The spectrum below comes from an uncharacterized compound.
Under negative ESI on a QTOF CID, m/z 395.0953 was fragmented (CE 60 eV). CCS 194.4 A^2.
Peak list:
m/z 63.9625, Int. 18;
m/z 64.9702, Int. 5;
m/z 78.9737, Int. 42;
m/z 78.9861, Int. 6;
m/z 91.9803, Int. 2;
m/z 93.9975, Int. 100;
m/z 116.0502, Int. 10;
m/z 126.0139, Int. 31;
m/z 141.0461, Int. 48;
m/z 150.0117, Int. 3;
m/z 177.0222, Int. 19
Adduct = [M-H]-
Fragments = 141.0461 C9H5N2-, 93.9975 CH4NO2S-, 78.9737 HNO2S-
Formula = C17H21ClN4O3S
Rdbe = 9
Name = N-({1-[1-(2-chlorophenyl)-1H-pyrazole-3-carbonyl]piperidin-4-yl}methyl)methanesulfonamide
Smiles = CS(=O)(=O)NCC1CCN(C(=O)c2ccn(-c3ccccc3Cl)n2)CC1
